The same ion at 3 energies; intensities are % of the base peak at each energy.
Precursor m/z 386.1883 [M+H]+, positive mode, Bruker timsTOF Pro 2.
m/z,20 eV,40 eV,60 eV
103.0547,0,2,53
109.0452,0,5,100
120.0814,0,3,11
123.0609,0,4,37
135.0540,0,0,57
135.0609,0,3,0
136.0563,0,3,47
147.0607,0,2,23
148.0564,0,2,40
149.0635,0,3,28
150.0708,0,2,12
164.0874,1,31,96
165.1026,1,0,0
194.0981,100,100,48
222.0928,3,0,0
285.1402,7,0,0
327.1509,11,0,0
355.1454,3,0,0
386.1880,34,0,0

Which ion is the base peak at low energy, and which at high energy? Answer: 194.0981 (C11H13FNO+) and 109.0452 (C7H6F+), respectively.
Main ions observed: 327.1509 C19H20FN2O2+, 194.0981 C11H13FNO+, 164.0874 C10H11FN+, 149.0635 C9H8FN+, 148.0564 C9H7FN+, 147.0607 C10H8F+, 136.0563 C8H7FN+, 123.0609 C8H8F+. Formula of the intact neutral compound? C21H24FN3O3. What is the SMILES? CNC(=O)C(NC(=O)CN1CCOC(c2cccc(F)c2)C1)c1ccccc1.
